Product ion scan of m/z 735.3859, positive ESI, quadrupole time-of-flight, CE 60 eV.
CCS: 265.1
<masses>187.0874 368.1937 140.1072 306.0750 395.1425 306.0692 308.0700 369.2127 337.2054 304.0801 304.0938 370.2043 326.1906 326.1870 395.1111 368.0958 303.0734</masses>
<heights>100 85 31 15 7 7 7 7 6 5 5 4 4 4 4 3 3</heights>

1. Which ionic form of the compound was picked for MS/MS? [2M+H]+
2. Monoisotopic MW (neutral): 367.1896
3. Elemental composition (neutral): C21H25N3O3
4. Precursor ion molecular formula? C42H51N6O6+
5. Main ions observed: 326.1870 C19H24N3O2+; 187.0874 C11H11N2O+; 140.1072 C8H14NO+
6. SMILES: CC(=O)N1CCC(CCC(=O)Nc2cnccc2Oc2ccccc2)CC1
